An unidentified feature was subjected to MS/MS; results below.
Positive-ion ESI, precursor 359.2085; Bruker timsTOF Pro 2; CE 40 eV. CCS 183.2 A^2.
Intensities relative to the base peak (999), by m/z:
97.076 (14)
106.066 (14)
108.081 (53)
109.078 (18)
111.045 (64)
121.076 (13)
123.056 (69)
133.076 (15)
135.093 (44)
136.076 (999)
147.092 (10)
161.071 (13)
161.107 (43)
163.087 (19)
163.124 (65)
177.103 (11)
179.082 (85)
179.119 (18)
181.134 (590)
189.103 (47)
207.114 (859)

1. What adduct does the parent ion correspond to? [M+H]+
2. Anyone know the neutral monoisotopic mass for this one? 358.2005
3. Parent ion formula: C19H27N4O3+
4. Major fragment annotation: 207.114 C11H15N2O2+, 181.134 C10H17N2O+, 136.076 C8H10NO+
5. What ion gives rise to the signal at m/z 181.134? C10H17N2O+
6. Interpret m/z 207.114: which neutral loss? C8H12N2O
7. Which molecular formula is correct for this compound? C19H26N4O3
8. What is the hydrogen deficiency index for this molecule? 9
9. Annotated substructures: amide, pyridine, imidazole
10. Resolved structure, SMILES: CCn1ccnc1C1OCCCC1C(=O)NCc1ccc(C)n(C)c1=O
